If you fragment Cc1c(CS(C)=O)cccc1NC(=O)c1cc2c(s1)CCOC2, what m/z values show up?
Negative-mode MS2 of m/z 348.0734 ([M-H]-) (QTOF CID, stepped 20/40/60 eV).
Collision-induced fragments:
(109.011 19.0) (139.022 15.7) (285.083 100.0) (348.073 11.5)
